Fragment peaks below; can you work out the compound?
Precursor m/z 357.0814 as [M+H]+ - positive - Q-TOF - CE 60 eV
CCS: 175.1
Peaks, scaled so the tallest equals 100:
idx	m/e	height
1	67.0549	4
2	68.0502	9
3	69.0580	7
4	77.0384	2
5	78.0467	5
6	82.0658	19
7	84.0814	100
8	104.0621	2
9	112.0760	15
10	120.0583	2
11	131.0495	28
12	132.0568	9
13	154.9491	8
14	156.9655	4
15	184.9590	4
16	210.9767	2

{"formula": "C15H21BrN2O3", "rdbe": "6", "groups": "amide; alcohol; secondary amine; benzene ring; pyrrolidine; aryl bromide", "smiles": "CC1(C(=O)NCC(O)COc2ccccc2Br)CCNC1"}
